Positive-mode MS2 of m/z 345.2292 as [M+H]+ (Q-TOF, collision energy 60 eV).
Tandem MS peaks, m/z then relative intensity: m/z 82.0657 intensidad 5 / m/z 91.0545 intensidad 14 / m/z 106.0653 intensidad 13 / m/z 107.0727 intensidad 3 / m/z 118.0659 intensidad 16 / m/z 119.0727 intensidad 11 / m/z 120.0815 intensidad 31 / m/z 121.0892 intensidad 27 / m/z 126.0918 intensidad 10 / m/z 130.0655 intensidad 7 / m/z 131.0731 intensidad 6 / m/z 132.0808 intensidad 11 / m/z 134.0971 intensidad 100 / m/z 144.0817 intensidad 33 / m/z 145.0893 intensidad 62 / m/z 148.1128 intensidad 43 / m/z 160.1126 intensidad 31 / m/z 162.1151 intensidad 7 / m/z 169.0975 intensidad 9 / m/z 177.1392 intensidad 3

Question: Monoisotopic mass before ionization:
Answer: 344.2212
Question: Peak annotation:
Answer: 148.1128 C10H14N+; 145.0893 C10H11N+; 144.0817 C10H10N+; 134.0971 C9H12N+; 120.0815 C8H10N+
Question: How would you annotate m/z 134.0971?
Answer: C9H12N+
Question: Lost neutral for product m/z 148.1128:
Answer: C9H15N3O2
Question: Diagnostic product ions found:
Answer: 91.0545 = benzyl/tropylium
Question: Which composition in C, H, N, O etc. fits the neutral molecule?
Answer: C19H28N4O2
Question: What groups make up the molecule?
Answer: lactam, aniline nitrogen, urea, benzene ring
Question: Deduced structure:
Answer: CC1CN(C)c2ccccc2CN1C(=O)NCC1CCN(C)C(=O)C1
